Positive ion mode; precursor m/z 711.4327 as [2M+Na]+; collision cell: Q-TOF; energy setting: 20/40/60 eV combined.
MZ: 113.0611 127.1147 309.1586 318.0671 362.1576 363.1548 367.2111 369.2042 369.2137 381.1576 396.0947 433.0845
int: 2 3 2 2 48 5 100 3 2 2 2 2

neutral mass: 344.2212
formula: C19H28N4O2
precursor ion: C38H56N8NaO4+
fragments: 367.2111 C19H28N4NaO2+
rdbe: 8
smiles: CC(C)n1c(CCNC(=O)C(N)C2CCOCC2)nc2ccccc21
